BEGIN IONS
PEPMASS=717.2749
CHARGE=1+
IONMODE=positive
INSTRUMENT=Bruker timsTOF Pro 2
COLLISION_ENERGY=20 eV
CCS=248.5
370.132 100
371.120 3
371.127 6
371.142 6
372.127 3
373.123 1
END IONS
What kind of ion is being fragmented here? [2M+Na]+
Exact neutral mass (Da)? 347.1416
Molecular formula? C16H21N5O2S
